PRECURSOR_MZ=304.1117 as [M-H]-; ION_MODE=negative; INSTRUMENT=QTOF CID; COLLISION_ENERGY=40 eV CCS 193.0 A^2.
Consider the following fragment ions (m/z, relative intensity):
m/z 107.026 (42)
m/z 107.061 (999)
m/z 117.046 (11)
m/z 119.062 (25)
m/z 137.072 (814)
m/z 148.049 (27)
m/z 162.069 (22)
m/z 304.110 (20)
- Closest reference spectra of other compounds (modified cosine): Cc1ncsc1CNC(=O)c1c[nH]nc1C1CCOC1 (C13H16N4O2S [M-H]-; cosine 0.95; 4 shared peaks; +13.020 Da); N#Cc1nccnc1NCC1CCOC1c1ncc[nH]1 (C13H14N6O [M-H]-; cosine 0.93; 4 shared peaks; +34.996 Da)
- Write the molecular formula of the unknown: C15H19N3O2S
- Which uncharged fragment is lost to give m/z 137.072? C8H9NOS
- Predicted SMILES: CCc1ccc(CNC(=O)c2c[nH]nc2C2CCOC2)s1
- Compound: N-[(5-ethylthiophen-2-yl)methyl]-3-(oxolan-3-yl)-1H-pyrazole-4-carboxamide
